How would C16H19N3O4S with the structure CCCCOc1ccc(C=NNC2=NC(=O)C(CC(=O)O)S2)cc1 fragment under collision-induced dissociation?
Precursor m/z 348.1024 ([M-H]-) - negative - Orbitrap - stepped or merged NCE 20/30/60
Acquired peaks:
#,Mass,rel. int.,Ion
1,57.9754,100,CNS-
2,304.1120,92,C15H18N3O2S-
3,245.1293,72,
4,70.0295,70,
5,348.1021,64,C16H18N3O4S-
6,250.1015,38,C12H16N3OS-
7,118.0293,35,C7H4NO-
8,41.9981,23,CNO-
9,270.1245,20,C15H16N3O2-
10,216.1140,18,C12H14N3O-
11,86.9907,14,C3H3OS-
12,134.0480,10,C7H6N2O-
13,188.0586,8,C10H8N2O2-
14,130.9807,4,C4H3O3S-
15,133.0401,4,C7H5N2O-
16,95.0249,3,C4H3N2O-
17,185.0482,2,
18,191.1191,2,C11H15N2O-
19,114.0195,2,
